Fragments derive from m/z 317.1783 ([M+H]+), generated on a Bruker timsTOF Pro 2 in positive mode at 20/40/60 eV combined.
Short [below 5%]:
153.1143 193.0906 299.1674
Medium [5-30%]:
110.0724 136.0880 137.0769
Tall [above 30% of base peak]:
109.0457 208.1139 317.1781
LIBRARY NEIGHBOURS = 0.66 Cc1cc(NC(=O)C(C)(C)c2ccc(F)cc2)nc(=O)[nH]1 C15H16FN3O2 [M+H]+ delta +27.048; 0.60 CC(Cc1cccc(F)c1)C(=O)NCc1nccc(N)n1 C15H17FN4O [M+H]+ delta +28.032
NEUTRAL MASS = 316.1699
CANDIDATE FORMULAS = C17H21FN4O (+3.4 ppm), C13H26F2O6 (+4.0 ppm), C20H20N4 (+7.0 ppm); 24 CHNOPSFCl formulas within 10 ppm
FORMULA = C17H21FN4O
NAME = 2-(2-fluorophenyl)-2-methyl-N-{2-[(6-methylpyridazin-3-yl)amino]ethyl}propanamide
SMILES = Cc1ccc(NCCNC(=O)C(C)(C)c2ccccc2F)nn1
